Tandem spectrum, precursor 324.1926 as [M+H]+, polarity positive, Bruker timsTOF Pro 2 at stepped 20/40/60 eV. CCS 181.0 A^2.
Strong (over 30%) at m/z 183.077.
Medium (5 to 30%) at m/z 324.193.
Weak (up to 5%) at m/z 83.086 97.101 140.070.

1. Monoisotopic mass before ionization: 323.1845
2. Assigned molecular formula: C16H25N3O4
3. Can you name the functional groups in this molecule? amide, methoxy, pyrimidine
4. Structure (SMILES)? COCCn1cc(CNC(=O)CC2(C)CCCC2)c(=O)[nH]c1=O
